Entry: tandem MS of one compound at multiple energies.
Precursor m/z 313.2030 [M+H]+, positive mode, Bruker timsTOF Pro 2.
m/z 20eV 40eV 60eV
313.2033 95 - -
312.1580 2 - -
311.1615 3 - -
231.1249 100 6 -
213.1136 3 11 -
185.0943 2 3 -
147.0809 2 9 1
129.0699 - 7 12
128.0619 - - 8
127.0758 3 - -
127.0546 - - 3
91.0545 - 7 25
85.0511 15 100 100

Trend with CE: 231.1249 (C12H15N4O+) dominant early, 85.0511 (C2H5N4+) dominant late.
FRAGMENTS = 231.1249 C12H15N4O+; 213.1136 C12H13N4+; 129.0699 C10H9+; 91.0545 C7H7+; 85.0511 C2H5N4+
FORMULA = C18H24N4O
SMILES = O=C(CCCc1ccccc1)Nc1ncn(C2CCCCC2)n1
